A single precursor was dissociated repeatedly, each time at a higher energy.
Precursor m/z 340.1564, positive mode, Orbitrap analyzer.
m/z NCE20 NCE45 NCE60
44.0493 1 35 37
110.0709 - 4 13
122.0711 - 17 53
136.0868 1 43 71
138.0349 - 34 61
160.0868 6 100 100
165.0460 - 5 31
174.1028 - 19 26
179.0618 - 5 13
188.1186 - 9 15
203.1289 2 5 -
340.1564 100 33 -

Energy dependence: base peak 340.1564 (C18H19FN5O+) at low CE -> 160.0868 (C9H10N3+) at high CE.
adduct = [M+H]+
fragments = 188.1186 C11H14N3+; 179.0618 C9H8FN2O+; 174.1028 C10H12N3+; 165.0460 C8H6FN2O+; 160.0868 C9H10N3+; 138.0349 C7H5FNO+; 136.0868 C7H10N3+; 122.0711 C6H8N3+
formula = C18H18FN5O
smiles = Cc1ccnc(N2CC3CN(c4nc5ccc(F)cc5o4)CC3C2)n1
